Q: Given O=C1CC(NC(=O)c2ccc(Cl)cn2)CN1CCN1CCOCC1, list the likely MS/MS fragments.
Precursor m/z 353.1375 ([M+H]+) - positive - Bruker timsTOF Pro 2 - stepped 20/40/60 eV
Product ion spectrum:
82.0653 -> 19,
110.0604 -> 100,
114.0917 -> 3,
197.1290 -> 3,
266.0696 -> 7,
353.1387 -> 57
CCS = 180.2
